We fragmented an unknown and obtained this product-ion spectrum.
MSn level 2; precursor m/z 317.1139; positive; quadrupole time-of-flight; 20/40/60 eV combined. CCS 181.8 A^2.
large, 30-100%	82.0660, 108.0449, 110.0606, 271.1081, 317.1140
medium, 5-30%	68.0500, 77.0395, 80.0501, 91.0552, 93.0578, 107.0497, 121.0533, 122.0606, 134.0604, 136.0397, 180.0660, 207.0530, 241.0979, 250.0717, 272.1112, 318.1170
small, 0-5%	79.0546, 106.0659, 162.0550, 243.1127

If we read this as [M+H]+, the neutral should be 317.1139 - 1.0073 = 316.1066 Da.
Considering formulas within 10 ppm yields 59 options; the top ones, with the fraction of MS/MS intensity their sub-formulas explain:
C9H16N8O3S +0.1 ppm, 93%
C16H16N2O5 +2.2 ppm, 93%
C14H18F2N2O2S +2.9 ppm, 94%
Parsimony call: C16H16N2O5 (+2.2 ppm, RDBE 10) beats C14H18F2N2O2S, which covers the fragments equally but needs more heteroatom kinds.
The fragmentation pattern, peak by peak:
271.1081 C15H15N2O3+, loss of formic acid (or H2O + CO) (CH2O2)
134.0604 C8H8NO+, loss of C8H9NO4
110.0606 C6H8NO+, loss of C10H9NO4
108.0449 C6H6NO+, loss of C10H11NO4
82.0660 C5H8N+, loss of C11H9NO5
Annotation: Cc1cc(OCC(=O)O)ccc1NC(=O)c1cc(C2CC2)no1, C16H16N2O5
